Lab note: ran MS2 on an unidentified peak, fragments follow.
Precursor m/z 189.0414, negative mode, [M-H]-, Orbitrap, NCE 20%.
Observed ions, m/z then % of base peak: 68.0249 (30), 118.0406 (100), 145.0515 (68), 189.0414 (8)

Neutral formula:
C8H6N4O2
What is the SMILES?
O=C(O)c1ccnc(-n2cncn2)c1
